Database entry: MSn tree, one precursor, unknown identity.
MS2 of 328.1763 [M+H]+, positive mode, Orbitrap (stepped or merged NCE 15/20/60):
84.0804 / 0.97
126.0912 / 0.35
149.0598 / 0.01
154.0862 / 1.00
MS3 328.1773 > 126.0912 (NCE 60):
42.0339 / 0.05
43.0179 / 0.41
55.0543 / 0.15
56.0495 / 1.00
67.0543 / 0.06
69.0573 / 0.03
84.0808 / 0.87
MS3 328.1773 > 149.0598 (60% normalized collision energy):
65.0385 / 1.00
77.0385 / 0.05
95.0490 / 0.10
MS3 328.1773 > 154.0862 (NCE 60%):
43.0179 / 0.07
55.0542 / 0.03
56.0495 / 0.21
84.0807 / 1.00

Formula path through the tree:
C17H22N5O2+ -(C10H10N4O)-> C7H12NO+
C17H22N5O2+ -(C9H10N4)-> C8H12NO2+
Question: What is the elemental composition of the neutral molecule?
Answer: C17H21N5O2
Question: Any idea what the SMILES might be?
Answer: CC(=O)N1CCCCC1C(=O)NCc1cccc(-n2cncn2)c1
